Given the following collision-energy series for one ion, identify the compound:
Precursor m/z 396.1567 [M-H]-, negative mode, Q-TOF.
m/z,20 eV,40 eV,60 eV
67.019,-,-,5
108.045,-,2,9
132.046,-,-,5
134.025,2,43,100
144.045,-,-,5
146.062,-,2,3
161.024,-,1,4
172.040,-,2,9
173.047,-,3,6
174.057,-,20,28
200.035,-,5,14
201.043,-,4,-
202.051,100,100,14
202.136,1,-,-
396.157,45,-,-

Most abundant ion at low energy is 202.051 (C11H8NO3-); at high energy it is 134.025 (C7H4NO2-).
Identify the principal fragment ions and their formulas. 202.051 C11H8NO3-, 200.035 C11H6NO3-, 174.057 C10H8NO2-, 134.025 C7H4NO2-. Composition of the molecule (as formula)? C21H23N3O5. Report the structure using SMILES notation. O=C(Nc1cccc(OCC(=O)N2CCCC2C(=O)NC2CC2)c1)c1ccco1. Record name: N-cyclopropyl-1-{2-[3-(furan-2-amido)phenoxy]acetyl}pyrrolidine-2-carboxamide.
